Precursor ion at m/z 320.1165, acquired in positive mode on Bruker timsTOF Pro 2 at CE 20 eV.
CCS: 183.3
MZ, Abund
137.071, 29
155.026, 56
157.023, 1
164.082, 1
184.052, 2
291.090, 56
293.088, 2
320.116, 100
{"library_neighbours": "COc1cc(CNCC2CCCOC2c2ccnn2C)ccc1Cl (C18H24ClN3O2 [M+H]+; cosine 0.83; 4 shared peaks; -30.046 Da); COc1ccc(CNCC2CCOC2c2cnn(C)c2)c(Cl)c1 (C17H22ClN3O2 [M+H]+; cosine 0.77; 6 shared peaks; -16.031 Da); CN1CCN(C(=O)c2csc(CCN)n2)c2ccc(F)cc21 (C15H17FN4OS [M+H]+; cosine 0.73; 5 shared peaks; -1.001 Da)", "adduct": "[M+H]+", "candidate_formulas": "C9H18ClN9S (-0.7 ppm), C16H18ClN3O2 (+1.5 ppm), C11H24ClFNO4P (-7.3 ppm); 56 CHNOPSFCl formulas within 10 ppm", "formula": "C16H18ClN3O2", "smiles": "COc1ccc(Cl)c(Cn2cnc3c(c2=O)CCNCC3)c1"}
